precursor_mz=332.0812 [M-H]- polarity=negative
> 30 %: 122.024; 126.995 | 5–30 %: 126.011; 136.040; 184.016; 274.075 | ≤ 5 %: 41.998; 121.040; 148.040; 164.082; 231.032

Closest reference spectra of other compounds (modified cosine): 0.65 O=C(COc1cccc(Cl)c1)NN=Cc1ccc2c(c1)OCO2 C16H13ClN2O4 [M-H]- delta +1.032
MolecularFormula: C16H16ClN3O3
Write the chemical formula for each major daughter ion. 184.016 C8H7ClNO2-, 126.995 C6H4ClO-
m/z 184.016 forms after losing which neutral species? C8H8N2O
Calc. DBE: 10
Functional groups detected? amide; benzene ring; pyridine; aryl chloride
Enter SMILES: O=C(COc1ccccc1Cl)NCCNC(=O)c1cccnc1
Instrument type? Orbitrap ID-X
Energy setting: 30% (normalized)
